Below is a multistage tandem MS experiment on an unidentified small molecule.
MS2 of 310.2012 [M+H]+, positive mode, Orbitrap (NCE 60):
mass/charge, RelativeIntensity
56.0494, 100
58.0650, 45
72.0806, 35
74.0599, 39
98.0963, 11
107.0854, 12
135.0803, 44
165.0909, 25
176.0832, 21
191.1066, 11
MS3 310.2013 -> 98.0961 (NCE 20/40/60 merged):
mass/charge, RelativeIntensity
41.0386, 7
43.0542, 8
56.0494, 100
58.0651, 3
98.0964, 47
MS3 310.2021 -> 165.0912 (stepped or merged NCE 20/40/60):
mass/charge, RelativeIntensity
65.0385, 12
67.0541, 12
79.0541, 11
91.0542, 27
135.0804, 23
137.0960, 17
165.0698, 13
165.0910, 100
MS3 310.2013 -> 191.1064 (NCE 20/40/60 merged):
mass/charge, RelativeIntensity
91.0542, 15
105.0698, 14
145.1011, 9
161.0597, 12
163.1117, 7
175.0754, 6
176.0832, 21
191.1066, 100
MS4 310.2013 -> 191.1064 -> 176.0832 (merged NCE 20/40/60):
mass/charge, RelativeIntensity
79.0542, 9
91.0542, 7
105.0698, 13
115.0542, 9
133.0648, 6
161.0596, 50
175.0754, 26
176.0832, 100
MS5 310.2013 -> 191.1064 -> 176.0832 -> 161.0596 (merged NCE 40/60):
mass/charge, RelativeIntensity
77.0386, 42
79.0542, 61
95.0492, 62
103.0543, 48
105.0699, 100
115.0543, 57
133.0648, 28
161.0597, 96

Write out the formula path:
C17H28NO4+ -(C11H16O4)-> C6H12N+
C17H28NO4+ -(C7H15NO2)-> C10H13O2+
C17H28NO4+ -(C5H13NO2)-> C12H15O2+ -(CH3)-> C11H12O2+ -(CH3)-> C10H9O2+
Question: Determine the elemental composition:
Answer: C17H27NO4
Question: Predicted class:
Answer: Benzenoids / Phenol esters
Question: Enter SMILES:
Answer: CC(=O)Oc1c(C)cc(OCC(O)CNC(C)C)c(C)c1C
Question: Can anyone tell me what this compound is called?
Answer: Metipranolol
